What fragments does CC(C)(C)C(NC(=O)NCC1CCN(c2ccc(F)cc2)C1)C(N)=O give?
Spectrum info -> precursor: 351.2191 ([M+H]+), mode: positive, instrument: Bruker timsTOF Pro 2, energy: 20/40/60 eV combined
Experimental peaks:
Big peaks:
176.088 / 221.109
Mid-size peaks:
86.096 / 124.056 / 131.118 / 178.104 / 351.220
Small peaks:
122.041 / 150.072 / 163.079
